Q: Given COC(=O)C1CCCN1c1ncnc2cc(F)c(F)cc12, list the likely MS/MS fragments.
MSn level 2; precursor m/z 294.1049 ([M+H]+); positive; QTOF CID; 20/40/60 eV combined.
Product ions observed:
peak_mz: [139.023, 166.034, 180.050, 206.053, 207.060, 234.085, 235.091, 294.106]
RelativeIntensity: [9, 18, 9, 41, 27, 9, 6, 100]
